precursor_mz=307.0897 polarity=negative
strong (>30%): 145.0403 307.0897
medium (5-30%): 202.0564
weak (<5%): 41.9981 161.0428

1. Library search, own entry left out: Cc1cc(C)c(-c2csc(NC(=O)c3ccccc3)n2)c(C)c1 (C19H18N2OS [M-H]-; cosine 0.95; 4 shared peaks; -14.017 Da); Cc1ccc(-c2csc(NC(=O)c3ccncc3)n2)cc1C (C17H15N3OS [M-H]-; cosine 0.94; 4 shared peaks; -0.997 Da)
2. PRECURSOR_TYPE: [M-H]-
3. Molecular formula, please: C18H16N2OS
4. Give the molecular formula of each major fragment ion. 202.0564 C11H10N2S-; 41.9981 CNO-
5. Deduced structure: Cc1ccc(-c2csc(NC(=O)c3ccccc3)n2)c(C)c1
6. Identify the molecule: INH1
7. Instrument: Orbitrap ID-X
8. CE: NCE 20/45/60 merged
